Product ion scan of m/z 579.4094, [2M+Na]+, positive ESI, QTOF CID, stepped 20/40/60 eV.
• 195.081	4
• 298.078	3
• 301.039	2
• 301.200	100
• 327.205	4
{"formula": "C15H26N4O", "fragments": "301.200 C15H26N4NaO+", "smiles": "CCC1CN(C)CCN1C(=O)CCc1cnn(C)c1C"}
